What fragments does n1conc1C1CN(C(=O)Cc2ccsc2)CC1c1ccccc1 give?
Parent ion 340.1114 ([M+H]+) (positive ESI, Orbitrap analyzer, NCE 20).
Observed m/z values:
mass_to_charge: [340.1115,216.1133,112.0506,97.0107]
rel: [75,100,6,8]
label: ["C18H18N3O2S+","C12H14N3O+","C4H6N3O+","C5H5S+"]
